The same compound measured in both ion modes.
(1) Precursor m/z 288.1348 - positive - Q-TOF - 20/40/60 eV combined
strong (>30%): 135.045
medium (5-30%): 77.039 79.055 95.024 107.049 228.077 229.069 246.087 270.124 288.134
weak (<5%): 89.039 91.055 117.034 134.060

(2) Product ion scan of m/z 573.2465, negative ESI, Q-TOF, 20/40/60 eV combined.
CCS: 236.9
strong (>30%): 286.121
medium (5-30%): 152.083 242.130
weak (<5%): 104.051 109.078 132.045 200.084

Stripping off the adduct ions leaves 287.1275 from 288.1348 as [M+H]+; 287.1269 from 573.2465 as [2M-H]-.
What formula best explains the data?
C15H17N3O3
Assign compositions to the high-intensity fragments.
from the [2M-H]- precursor, 286.121 C15H16N3O3-; 242.130 C14H16N3O-; 200.084 C11H10N3O-; 152.083 C7H10N3O-
Structural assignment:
CCCn1nccc1C(=O)NCc1cccc(C(=O)O)c1
Compound:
3-{[(1-propyl-1H-pyrazol-5-yl)formamido]methyl}benzoic acid
